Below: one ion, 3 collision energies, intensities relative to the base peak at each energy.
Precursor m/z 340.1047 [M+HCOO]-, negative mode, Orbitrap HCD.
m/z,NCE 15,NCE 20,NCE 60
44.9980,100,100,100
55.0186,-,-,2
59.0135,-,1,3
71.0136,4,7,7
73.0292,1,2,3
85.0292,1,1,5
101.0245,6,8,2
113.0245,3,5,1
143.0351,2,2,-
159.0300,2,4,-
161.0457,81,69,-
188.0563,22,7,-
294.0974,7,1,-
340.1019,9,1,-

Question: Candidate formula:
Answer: C14H17NO6
Question: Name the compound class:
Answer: Organic oxygen compounds > Organooxygen compounds > Carbohydrates and carbohydrate conjugates
Question: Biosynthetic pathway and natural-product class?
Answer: Amino acids and Peptides > Amino acid glycosides
Question: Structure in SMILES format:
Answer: N#CC(OC1OC(CO)C(O)C(O)C1O)c1ccccc1
Question: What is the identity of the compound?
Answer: Prulaurasin
Question: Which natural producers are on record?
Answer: Passiflora edulis, Sambucus nigra, Perilla frutescens and others
